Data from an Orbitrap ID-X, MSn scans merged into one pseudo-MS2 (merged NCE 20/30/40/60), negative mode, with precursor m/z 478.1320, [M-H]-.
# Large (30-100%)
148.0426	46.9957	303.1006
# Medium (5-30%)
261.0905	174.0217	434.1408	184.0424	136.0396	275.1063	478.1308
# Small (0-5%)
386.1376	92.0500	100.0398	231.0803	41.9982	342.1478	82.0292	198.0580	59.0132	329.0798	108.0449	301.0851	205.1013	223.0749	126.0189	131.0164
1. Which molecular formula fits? C26H25NO6S
2. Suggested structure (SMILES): CSCCC(NC(=O)Cc1c(C)c2cc3c(-c4ccc(C)cc4)coc3cc2oc1=O)C(=O)O
3. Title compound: EiM07-29218
